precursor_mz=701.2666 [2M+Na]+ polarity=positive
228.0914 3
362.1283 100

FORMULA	C19H18FN3O2
INSTRUMENT	Bruker timsTOF Pro 2
COLLISION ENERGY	20/40/60 eV combined
CCS	242.2
